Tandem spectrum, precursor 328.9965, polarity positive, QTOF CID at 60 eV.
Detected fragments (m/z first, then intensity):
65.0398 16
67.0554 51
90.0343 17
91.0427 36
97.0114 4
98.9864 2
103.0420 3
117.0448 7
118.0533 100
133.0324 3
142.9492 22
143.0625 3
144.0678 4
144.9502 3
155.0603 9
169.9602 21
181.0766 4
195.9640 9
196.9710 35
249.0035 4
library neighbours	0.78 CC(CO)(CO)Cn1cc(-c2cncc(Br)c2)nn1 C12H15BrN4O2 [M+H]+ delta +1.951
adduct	[M+H]+
neutral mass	327.9881
formula	C12H13BrN2O2S
fragments	196.9710 C7H6BrN2+, 169.9602 C6H5BrN+, 118.0533 C7H6N2+, 67.0554 C5H7+, 65.0398 C5H5+
name	5-bromo-2-[(1,1-dioxo-1lambda6-thian-3-yl)amino]benzonitrile
smiles	N#Cc1cc(Br)ccc1NC1CCCS(=O)(=O)C1
